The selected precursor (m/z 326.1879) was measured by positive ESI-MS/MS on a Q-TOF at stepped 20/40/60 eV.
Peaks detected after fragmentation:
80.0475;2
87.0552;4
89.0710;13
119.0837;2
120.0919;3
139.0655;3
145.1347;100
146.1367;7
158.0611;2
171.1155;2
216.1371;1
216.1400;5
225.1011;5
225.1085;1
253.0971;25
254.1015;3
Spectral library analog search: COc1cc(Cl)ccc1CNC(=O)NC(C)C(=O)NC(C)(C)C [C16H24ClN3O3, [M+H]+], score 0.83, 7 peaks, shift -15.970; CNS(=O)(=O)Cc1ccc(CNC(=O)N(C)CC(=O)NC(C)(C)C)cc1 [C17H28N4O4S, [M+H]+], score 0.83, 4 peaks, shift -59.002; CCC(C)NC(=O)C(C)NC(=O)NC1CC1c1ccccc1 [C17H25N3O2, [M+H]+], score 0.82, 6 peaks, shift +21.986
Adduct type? [M+H]+
Possible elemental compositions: C16H24FN3O3 (+1.4 ppm), C11H28ClN7S (-2.8 ppm), C12H20FN9O (+9.7 ppm); 27 CHNOPSFCl formulas within 10 ppm
Best-fit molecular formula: C16H24FN3O3
functional_groups: amide, urea, benzene ring, aryl fluoride
Best-matching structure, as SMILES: CN(CC(=O)NC(C)(C)C)C(=O)NCCOc1ccc(F)cc1
